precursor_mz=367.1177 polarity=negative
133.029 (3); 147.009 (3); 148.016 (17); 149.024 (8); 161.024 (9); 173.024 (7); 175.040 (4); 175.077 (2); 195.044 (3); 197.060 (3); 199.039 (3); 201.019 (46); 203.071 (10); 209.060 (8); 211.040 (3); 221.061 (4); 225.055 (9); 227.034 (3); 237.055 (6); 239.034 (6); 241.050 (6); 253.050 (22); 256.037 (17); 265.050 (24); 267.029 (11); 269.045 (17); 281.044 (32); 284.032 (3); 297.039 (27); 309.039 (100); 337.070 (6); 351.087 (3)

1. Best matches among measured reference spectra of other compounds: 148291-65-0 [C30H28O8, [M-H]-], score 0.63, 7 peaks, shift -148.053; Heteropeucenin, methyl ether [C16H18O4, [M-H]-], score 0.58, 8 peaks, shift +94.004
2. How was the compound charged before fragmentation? [M-H]-
3. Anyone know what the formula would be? C21H20O6
4. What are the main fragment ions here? 297.039 C16H9O6-; 281.044 C16H9O5-; 265.050 C16H9O4-; 253.050 C15H9O4-; 201.019 C11H5O4-
5. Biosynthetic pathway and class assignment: Shikimates and Phenylpropanoids > Coumarins > Simple coumarins
6. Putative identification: Glycycoumarin
7. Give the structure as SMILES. c1(OC)c(CC=C(C)C)c(O)cc2oc(=O)c(-c3ccc(O)cc3O)cc12
8. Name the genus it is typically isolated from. Glycyrrhiza
9. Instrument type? Orbitrap ID-X
10. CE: NCE 60
